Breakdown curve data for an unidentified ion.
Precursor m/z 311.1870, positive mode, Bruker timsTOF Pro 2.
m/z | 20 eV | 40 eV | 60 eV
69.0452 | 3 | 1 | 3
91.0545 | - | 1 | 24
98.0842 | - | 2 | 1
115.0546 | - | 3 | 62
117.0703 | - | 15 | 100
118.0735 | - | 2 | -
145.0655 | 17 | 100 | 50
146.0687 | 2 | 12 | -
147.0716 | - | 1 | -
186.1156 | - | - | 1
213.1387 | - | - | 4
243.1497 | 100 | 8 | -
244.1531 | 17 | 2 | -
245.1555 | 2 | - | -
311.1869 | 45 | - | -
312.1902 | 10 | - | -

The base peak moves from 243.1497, C15H19N2O+, at the lowest energy to 117.0703, C9H9+, at the highest.
Ionized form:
[M+H]+
Which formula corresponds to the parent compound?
C18H22N4O
Identify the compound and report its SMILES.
CN1CCN(C(=O)c2cccc3c2CCC3)CC1c1ncc[nH]1
